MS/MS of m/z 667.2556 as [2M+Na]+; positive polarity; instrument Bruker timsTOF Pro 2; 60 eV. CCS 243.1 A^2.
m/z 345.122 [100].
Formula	C16H19FN2O4
Fragments	345.122 C16H19FN2NaO4+
